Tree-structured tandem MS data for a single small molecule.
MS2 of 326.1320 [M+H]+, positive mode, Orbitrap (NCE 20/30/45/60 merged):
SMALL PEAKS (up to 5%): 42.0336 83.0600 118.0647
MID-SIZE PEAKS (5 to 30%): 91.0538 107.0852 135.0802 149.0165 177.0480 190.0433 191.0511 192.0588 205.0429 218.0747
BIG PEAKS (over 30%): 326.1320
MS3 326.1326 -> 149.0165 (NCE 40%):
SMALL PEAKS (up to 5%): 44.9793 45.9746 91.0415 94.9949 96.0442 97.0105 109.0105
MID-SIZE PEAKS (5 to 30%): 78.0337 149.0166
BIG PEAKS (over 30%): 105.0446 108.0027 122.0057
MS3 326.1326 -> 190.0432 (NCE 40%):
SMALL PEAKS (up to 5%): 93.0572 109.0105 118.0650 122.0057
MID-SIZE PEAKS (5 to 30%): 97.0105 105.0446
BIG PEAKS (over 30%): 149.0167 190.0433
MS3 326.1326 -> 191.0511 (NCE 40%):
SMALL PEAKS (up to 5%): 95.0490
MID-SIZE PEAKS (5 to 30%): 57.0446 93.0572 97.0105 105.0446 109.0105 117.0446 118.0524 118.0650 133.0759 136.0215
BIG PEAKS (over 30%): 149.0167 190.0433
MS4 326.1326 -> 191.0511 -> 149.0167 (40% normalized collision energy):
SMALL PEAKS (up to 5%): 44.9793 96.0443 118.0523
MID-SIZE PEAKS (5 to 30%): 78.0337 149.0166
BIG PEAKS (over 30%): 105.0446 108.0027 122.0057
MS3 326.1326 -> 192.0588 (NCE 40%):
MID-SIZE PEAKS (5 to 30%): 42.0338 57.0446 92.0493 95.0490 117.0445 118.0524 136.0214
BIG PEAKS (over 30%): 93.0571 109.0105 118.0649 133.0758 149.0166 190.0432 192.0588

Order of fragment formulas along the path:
C18H20N3OS+ -(C9H12O)-> C9H8N3S+
C18H20N3OS+ -(C9H11O)-> C9H9N3S+ -(C2H4N)-> C7H5N2S+
C18H20N3OS+ -(C9H10O)-> C9H10N3S+
FORMULA: C18H19N3OS
SMILES: Cc1ccccc1OCCSc1nnc(C)n1-c1ccccc1
